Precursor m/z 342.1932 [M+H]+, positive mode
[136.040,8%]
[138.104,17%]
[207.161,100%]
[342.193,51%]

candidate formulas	C12H29Cl2N7 (-0.7 ppm), C18H23N5O2 (+2.2 ppm), C16H33Cl2NO2 (-8.5 ppm), C15H24F5N3 (-9.1 ppm); 32 CHNOPSFCl formulas within 10 ppm
formula	C18H23N5O2
smiles	O=C(Cn1ccccc1=O)N1CCCC1c1nnc2n1CCCCC2
instrument	Bruker timsTOF Pro 2
collision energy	20 eV
ccs	176.6
